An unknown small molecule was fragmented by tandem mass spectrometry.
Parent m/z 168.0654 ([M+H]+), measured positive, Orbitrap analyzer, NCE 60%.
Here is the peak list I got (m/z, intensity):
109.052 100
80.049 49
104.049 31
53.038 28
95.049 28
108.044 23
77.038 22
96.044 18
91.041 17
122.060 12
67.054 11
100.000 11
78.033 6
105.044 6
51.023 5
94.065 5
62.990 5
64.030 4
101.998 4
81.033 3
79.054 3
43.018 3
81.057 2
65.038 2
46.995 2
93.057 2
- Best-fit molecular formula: C8H9NO3
- Deduced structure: O=C(O)CCc1ccc(=O)[nH]c1
